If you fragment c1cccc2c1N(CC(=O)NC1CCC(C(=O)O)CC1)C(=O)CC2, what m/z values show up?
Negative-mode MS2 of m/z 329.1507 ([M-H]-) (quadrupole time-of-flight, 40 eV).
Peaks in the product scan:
> 30 %: 142.0872 [C7H12NO2-] | 5–30 %: 329.1497 [C18H21N2O4-], 186.0563 [C11H8NO2-], 160.0771 [C10H10NO-], 158.0611 [C10H8NO-], 146.0610 [C9H8NO-], 130.0662 [C9H8N-], 124.0771 [C7H10NO-] | ≤ 5 %: 168.0648 [C8H10NO3-], 131.0497 [C9H7O-], 128.0513 [C9H6N-]
Collision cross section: 188.3
